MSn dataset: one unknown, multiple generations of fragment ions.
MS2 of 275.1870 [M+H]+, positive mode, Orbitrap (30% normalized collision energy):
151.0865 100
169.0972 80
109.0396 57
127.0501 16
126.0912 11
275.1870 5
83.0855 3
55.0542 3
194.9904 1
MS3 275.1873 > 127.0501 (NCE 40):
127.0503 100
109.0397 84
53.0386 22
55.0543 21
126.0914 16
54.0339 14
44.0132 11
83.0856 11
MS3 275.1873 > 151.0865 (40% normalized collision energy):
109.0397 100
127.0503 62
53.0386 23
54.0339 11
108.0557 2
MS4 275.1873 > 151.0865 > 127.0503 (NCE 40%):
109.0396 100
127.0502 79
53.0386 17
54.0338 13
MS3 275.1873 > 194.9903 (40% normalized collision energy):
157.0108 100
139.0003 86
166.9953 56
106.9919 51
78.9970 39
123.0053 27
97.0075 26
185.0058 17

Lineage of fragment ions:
C15H23N4O+ -(C7H12N2)-> C8H11N2O+
1. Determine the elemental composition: C15H22N4O
2. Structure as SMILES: Cc1cc(-c2nc(C3CCCCC3)no2)nn1C(C)C
